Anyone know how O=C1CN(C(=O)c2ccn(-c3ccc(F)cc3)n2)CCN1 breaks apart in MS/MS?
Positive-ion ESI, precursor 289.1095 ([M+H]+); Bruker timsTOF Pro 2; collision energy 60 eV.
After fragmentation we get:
peak_mz  int  ion
134.041  1000
160.044  446  C9H5FN2+
107.030  430
95.030  267  C6H4F+
189.046  264  C10H6FN2O+
114.034  166
141.046  162
188.062  119  C10H7FN3+
75.023  104  C6H3+
133.033  87
74.015  34
108.025  23
